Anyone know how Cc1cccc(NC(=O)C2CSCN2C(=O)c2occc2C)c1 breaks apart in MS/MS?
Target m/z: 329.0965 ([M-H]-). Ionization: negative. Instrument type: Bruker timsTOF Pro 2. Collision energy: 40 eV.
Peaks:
strong (>30%): 84.9761 [C3HOS-] 106.0671 [C7H8N-] 192.0487 [C10H10NOS-]
medium (5-30%): 81.0349 [C5H5O-] 150.0560 [C8H8NO2-] 214.0867 93.0352 [C6H5O-] 164.0360 [C8H6NO3-]
